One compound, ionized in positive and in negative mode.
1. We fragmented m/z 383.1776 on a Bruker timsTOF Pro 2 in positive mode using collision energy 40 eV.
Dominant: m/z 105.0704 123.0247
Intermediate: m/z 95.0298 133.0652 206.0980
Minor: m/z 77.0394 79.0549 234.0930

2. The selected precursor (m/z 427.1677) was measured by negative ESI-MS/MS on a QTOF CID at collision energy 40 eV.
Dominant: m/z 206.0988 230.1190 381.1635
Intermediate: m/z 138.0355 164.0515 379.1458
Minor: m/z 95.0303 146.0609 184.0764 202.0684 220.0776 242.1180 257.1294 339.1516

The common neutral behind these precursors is 382.1703 from 383.1776 as [M+H]+, 382.1695 from 427.1677 as [M+HCOO]-.
1. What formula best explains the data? C22H23FN2O3
2. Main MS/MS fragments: from the [M+HCOO]- precursor, 381.1635 C22H22FN2O3-; 230.1190 C14H16NO2-; 206.0988 C12H13FNO-; 164.0515 C9H7FNO-; 138.0355 C7H5FNO-
3. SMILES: O=C(NCc1ccc2c(c1)COC2)C1CCCN(C(=O)c2ccc(F)cc2)C1
4. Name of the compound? N-[(1,3-dihydro-2-benzofuran-5-yl)methyl]-1-(4-fluorobenzoyl)piperidine-3-carboxamide
